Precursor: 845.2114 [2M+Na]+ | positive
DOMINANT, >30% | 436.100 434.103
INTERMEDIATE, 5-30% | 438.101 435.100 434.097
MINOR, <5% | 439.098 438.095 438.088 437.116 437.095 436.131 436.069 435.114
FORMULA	C19H23Cl2N3O3
PRECURSOR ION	C38H46Cl4N6NaO6+
INSTRUMENT	Bruker timsTOF Pro 2
COLLISION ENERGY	20 eV
CCS	264.0
